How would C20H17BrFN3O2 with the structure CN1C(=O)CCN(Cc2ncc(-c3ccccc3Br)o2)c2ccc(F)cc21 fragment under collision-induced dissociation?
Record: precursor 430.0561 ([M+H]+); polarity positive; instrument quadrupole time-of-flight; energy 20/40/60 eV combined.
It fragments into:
**s, 30-100%** 180.9654, 235.9716
**m, 5-30%** 102.0472, 165.0831, 182.9445, 430.0565
